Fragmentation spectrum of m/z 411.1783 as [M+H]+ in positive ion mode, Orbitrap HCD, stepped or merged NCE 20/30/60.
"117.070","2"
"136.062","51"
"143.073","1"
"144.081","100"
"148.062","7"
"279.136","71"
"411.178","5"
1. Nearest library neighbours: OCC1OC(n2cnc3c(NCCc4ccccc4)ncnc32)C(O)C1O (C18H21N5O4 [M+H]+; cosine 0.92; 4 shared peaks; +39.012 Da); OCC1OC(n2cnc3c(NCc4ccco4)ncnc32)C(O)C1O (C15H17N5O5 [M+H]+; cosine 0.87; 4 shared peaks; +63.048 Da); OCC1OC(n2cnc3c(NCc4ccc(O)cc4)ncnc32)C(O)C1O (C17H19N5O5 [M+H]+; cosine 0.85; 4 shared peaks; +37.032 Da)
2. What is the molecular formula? C20H22N6O4
3. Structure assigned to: A2AR-agonist-1
4. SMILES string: OCC1OC(n2cnc3c(NCCc4c[nH]c5ccccc45)ncnc32)C(O)C1O
